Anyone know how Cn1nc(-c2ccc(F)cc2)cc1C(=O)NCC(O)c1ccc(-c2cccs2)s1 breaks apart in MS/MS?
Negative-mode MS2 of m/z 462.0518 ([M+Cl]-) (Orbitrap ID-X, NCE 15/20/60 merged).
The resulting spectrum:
54.0344, 64 | 56.9799, 69 | 84.0084, 789 | 164.9830, 156 | 175.0668, 61 | 260.0836, 999 | 426.0755, 818 | 462.0518, 183
